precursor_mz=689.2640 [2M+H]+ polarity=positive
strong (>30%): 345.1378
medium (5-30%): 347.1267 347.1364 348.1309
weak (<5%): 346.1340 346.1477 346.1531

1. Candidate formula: C19H21ClN2O2
2. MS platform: Bruker timsTOF Pro 2
3. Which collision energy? 20 eV
4. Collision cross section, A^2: 259.8
